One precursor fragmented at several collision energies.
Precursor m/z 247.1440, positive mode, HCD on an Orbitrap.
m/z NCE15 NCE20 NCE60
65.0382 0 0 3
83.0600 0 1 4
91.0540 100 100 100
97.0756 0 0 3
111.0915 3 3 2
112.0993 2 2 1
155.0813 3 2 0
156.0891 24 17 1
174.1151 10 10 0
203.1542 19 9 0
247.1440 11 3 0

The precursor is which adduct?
[M+H]+
Key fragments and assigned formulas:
203.1542 C13H19N2+; 156.0891 C7H12N2O2+; 91.0540 C7H7+
What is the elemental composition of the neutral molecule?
C14H18N2O2
Compound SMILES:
O=C(OCc1ccccc1)N1CCNC2(CC2)C1
